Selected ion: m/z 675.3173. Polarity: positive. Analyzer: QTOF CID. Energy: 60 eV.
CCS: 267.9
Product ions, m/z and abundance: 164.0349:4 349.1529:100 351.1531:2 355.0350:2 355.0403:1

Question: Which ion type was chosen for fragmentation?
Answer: [2M+Na]+
Question: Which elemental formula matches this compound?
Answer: C19H22N2O3
Question: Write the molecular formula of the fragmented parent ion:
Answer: C38H44N4NaO6+
Question: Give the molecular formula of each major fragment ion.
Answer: 349.1529 C19H22N2NaO3+, 164.0349 C8H6NO3+
Question: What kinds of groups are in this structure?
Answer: amide, benzene ring, pyridine
Question: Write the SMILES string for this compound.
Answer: c1cc(C)ccc1N(CC(C)C)C(=O)c1ccc2c(n1)OCCO2
Question: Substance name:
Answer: N-(4-methylphenyl)-N-(2-methylpropyl)-2H,3H-[1,4]dioxino[2,3-b]pyridine-6-carboxamide
